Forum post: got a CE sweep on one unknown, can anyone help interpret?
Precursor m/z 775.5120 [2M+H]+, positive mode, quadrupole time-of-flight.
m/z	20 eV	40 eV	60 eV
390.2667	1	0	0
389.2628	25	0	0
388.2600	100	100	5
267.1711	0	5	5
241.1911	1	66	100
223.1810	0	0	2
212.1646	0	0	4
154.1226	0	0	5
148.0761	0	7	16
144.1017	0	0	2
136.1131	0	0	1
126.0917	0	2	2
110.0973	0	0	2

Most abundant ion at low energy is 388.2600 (C22H34N3O3+); at high energy it is 241.1911 (C13H25N2O2+).
Q: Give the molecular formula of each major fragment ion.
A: 388.2600 C22H34N3O3+, 241.1911 C13H25N2O2+, 148.0761 C9H10NO+
Q: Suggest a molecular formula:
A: C22H33N3O3
Q: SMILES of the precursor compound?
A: CC(C)C(=O)NC1CCOC2(CCN(C(=O)c3cc4c([nH]3)CCCC4)CC2)C1
